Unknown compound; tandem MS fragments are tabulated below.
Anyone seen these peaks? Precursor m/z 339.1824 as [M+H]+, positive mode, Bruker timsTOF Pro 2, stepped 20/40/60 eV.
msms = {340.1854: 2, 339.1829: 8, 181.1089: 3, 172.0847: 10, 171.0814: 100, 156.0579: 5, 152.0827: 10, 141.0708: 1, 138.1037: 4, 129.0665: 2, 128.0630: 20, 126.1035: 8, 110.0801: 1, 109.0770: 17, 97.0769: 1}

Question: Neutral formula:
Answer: C19H22N4O2
Question: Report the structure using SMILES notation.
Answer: C(=O)(NCCc1ccnn1C)NCc1ccc2cc(OC)ccc2c1
